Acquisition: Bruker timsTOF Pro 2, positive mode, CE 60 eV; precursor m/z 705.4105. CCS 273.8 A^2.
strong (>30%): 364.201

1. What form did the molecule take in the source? [2M+Na]+
2. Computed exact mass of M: 341.2103
3. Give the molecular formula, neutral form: C20H27N3O2
4. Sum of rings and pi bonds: 9
